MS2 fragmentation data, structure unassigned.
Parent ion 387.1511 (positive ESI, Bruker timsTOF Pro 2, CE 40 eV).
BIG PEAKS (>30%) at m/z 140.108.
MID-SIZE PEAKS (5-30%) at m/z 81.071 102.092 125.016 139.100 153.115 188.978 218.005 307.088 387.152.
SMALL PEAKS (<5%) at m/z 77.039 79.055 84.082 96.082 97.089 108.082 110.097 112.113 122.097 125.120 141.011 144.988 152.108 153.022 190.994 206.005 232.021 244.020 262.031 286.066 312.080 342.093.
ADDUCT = [M+H]+
NEUTRAL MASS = 386.1431
PRECURSOR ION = C18H28ClN2O3S+
FRAGMENTS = 188.978 C7H6ClO2S+, 140.108 C8H14NO+, 125.016 C7H6Cl+
DIAGNOSTIC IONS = 125.016 = chlorobenzyl
FORMULA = C18H27ClN2O3S
RDBE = 6
GROUPS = tertiary amine, sulfonamide, benzene ring, morpholine, aryl chloride
SMILES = Cc1cccc(Cl)c1S(=O)(=O)N1CC2(CCCC2)OCC1CN(C)C
